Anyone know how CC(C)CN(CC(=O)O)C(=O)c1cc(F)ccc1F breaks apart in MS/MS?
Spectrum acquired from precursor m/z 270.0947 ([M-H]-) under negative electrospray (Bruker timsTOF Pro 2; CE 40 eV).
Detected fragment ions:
```
93.0153 = 100.0
113.0218 = 99.9 C6H3F2-
149.0283 = 14.6 C8H4FNO-
73.0090 = 7.8
150.0387 = 2.1
```
Collision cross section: 160.9
